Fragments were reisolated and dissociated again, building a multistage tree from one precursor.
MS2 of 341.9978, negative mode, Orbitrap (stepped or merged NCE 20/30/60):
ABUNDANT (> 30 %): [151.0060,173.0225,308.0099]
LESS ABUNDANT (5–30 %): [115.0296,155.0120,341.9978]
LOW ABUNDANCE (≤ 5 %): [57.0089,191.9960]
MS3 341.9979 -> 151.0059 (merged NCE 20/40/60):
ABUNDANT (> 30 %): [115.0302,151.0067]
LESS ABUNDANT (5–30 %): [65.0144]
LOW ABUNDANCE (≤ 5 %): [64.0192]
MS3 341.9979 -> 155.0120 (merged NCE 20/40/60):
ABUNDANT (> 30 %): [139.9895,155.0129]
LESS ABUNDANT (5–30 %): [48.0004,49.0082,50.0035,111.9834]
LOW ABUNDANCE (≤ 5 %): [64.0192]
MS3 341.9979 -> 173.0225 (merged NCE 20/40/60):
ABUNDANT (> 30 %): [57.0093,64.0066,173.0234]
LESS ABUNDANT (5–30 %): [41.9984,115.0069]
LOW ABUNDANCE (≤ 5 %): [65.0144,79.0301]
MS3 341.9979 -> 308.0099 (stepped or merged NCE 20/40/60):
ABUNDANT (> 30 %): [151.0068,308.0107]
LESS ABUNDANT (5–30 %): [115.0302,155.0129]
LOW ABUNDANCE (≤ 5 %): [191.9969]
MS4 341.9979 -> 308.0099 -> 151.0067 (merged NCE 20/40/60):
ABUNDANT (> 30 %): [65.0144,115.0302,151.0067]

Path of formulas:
C12H10Cl2N5OS- -(C7H6ClNOS)-> C5H4ClN4-
C12H10Cl2N5OS- -(C7H4ClNS)-> C5H6ClN4O-
C12H10Cl2N5OS- -(H2S)-> C12H8Cl2N5O-
Adduct: [M-H]-
Formula: C12H11Cl2N5OS
Smiles: Cn1cc(Cl)c(C(=O)NNC(=S)Nc2cccc(Cl)c2)n1
